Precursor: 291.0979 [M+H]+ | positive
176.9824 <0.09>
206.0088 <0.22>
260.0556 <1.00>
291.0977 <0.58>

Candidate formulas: C12H16F2N2O2S (+2.0 ppm), C9H15ClF4N4 (-5.2 ppm), C14H14F4O2 (-8.2 ppm); 44 CHNOPSFCl formulas within 10 ppm
Neutral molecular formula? C12H16F2N2O2S
Fragment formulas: 260.0556 C11H12F2NO2S+, 206.0088 C7H6F2NO2S+, 176.9824 C6H3F2O2S+
Q: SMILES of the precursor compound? CNC1CCCN(S(=O)(=O)c2ccc(F)c(F)c2)C1
Identify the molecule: 1-(3,4-difluorobenzenesulfonyl)-N-methylpiperidin-3-amine
MS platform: Bruker timsTOF Pro 2
CE: 20 eV
CCS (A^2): 161.2
